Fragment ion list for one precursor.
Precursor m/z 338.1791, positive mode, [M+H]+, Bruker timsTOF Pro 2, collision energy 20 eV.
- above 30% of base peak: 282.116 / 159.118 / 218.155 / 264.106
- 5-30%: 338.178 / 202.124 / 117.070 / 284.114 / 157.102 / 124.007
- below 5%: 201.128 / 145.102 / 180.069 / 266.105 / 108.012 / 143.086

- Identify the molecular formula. C18H27NO3S
- Tentative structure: CC1(CNC(=O)CS(=O)(=O)C(C)(C)C)CCCc2ccccc21
- Library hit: N-[(1-methyl-1,2,3,4-tetrahydronaphthalen-1-yl)methyl]-2-(2-methylpropane-2-sulfonyl)acetamide
